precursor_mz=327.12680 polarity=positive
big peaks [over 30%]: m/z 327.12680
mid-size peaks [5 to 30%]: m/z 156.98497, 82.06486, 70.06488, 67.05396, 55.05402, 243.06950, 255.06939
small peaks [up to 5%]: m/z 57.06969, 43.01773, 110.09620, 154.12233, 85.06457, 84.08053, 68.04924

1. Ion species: [M+H]+
2. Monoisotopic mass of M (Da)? 326.1197
3. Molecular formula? C16H20ClFN2O2
4. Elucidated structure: O=C(NC1CCN(C2CCOCC2)C1)c1ccc(F)cc1Cl
5. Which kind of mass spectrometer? Orbitrap ID-X
6. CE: merged NCE 20/45/60
